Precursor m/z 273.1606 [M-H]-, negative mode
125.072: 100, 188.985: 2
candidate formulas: C16H22N2O2 (-0.9 ppm), C9H19FN8O (+4.7 ppm), C13H23FN2O3 (-5.1 ppm), C14H21F3N2 (+8.0 ppm); 10 CHNOPSFCl formulas within 10 ppm
formula: C16H22N2O2
fragments: 125.072 C6H9N2O-
smiles: OCCC(CNC(=O)CC(C)(C)C#N)c1ccccc1
instrument: Bruker timsTOF Pro 2
collision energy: 20/40/60 eV combined
ccs: 190.2
